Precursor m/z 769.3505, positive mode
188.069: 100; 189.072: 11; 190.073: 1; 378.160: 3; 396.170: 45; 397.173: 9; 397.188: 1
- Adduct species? [2M+Na]+
- MolecularFormula: C20H24FN3O3
- SMILES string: Cc1ccn(CC(C)(O)C(=O)N2CCN(c3ccccc3F)CC2)c(=O)c1
- Instrument: Bruker timsTOF Pro 2
- Which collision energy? 60 eV
- Collision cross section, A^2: 272.2
